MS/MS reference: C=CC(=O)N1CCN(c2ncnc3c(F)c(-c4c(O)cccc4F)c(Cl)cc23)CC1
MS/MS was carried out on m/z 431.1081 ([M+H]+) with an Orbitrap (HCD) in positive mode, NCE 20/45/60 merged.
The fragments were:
medium, 5–30 %: 42.0338 [C2H4N+], 55.0177 [C3H3O+], 56.0494 [C3H6N+], 69.0333 [C4H5O+], 70.0649 [C4H8N+], 71.0602, 96.0806 [C6H10N+], 307.0450, 334.0561 [C16H11ClF2N3O+]. large, > 30 %: 82.0649 [C5H8N+], 124.0756 [C7H10NO+], 431.1094 [C21H18ClF2N4O2+].
